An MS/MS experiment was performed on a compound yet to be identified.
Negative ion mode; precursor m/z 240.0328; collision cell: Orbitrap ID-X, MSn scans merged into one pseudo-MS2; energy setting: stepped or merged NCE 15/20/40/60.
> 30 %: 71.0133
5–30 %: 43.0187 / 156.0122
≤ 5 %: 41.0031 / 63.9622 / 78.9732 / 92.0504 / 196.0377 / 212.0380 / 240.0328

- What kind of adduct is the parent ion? [M-H]-
- Neutral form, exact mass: 241.0409
- State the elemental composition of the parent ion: C10H10NO4S-
- Can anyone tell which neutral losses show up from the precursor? CO (carbon monoxide) to 212.0380
- Composition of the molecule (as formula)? C10H11NO4S
- RDBE: 6
- Please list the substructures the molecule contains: carboxylic acid, sulfonamide, benzene ring
- Structure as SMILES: O=C(O)C1CCN1S(=O)(=O)c1ccccc1
